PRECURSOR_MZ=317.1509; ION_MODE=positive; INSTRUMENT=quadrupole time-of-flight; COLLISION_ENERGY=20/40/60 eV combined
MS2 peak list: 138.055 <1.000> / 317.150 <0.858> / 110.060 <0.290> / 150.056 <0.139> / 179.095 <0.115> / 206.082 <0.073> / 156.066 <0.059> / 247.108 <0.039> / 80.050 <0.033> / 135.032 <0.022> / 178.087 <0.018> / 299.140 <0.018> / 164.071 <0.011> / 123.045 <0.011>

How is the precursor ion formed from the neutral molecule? [M+H]+
Computed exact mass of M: 316.1423
Looking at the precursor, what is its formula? C17H21N2O4+
What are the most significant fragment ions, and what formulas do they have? 247.108 C13H15N2O3+, 206.082 C11H12NO3+, 179.095 C10H13NO2+, 150.056 C8H8NO2+, 138.055 C7H8NO2+, 110.060 C6H8NO+, 80.050 C5H6N+
Give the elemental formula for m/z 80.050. C5H6N+
From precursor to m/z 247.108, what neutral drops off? C4H6O
Which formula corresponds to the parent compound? C17H20N2O4
Q: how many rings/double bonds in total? 9
Functional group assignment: amide; methoxy; benzene ring
Annotation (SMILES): CCCc1nc(C(=O)N2CC(C)Oc3ccc(OC)cc32)co1
Library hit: 6-methoxy-2-methyl-4-(2-propyl-1,3-oxazole-4-carbonyl)-3,4-dihydro-2H-1,4-benzoxazine
